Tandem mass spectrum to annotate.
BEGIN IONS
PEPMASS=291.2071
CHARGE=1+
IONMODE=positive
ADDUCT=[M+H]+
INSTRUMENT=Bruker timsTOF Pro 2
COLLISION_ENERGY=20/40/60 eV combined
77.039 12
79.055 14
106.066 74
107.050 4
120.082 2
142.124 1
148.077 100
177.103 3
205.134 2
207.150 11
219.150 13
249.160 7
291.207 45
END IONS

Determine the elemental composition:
C17H26N2O2
What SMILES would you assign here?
CC(=O)Nc1cccc(CN(C(C)C)C2CCOCC2)c1
Which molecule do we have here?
N-(3-{[(oxan-4-yl)(propan-2-yl)amino]methyl}phenyl)acetamide
